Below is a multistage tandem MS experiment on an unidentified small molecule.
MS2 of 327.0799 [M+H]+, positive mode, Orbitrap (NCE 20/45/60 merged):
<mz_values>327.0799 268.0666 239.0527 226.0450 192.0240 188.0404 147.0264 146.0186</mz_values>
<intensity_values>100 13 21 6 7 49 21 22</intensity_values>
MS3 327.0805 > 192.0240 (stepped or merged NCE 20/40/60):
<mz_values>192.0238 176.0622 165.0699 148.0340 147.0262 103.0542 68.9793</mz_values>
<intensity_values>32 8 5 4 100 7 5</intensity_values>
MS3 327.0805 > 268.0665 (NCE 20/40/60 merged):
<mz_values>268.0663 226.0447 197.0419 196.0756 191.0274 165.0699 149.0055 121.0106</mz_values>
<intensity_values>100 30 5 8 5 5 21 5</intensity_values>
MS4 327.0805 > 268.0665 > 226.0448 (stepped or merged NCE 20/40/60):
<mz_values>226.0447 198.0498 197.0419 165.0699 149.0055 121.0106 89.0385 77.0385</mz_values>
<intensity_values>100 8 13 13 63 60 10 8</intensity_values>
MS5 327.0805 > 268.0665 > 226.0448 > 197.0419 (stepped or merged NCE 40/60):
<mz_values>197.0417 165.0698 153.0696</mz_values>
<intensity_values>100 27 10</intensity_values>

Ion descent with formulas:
C17H15N2O3S+ -(C2H3O2)-> C15H12N2OS+ -(CH2N2)-> C14H10OS+ -(CHO)-> C13H9S+
Molecular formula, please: C17H14N2O3S
Can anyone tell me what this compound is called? 2-(2-amino-4-(4-phenoxyphenyl)thiazol-5-yl)acetic acid
Identify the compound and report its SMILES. Nc1nc(-c2ccc(Oc3ccccc3)cc2)c(CC(=O)O)s1
